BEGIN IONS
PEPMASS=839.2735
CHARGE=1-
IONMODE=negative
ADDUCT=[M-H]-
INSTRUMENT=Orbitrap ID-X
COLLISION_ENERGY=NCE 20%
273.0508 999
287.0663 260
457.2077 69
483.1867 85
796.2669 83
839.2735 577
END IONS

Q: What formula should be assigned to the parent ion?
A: C42H44ClN8O7S-
Q: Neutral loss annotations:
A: CHNO (isocyanic acid) to 796.2669
Q: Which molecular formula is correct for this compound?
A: C42H45ClN8O7S
Q: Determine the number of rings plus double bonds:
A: 24
Q: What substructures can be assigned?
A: amide, imide, benzene ring, thiophene, aryl chloride, long alkyl chain
Q: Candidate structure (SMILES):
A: Cc1sc2c(c1C)C(c1ccc(Cl)cc1)=NC(CC(=O)NCCCCCCCCNC(=O)COc1cccc3c1C(=O)N(C1CCC(=O)NC1=O)C3=O)c1nnc(C)n1-2
Q: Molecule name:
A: dBET6
